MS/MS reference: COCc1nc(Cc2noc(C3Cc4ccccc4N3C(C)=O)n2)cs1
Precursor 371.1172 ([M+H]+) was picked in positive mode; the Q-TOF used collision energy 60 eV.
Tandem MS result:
strong (>30%): 118.0656
medium (5-30%): 130.0656 91.0547 153.0359 137.0175 117.0577 140.0282 184.0547 152.0281
